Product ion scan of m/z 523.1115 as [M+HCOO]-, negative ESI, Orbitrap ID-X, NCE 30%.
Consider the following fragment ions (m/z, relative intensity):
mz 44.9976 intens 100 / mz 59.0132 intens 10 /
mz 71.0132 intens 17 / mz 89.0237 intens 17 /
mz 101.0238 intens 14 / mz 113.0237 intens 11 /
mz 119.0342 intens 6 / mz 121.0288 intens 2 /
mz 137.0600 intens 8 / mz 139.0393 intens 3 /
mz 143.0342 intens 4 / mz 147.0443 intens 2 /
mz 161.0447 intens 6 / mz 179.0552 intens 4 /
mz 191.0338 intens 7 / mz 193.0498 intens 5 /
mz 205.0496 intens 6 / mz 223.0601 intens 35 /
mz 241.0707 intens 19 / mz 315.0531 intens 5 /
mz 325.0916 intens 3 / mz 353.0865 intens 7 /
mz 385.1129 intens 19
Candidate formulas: C16H32ClN2O6PS2 (+1.1 ppm), C19H26O12S (-2.5 ppm), C22H13F3N8O2 (+4.1 ppm), C18H33Cl2O6PS (+4.3 ppm); 219 CHNOPSFCl formulas within 5 ppm. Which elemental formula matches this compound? C19H26O12S. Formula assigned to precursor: C20H27O14S-. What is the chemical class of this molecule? Prenol lipids. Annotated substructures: ester, alcohol, methoxy, thioether, glycoside. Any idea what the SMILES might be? COC(=O)C1=COC(OC2OC(CO)C(O)C(O)C2O)C2C(COC(=O)SC)=CC(O)C12. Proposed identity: Paederosidic acid methyl ester. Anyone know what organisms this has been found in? Paederia scandens, Paederia foetida, Saprosma scortechinii.
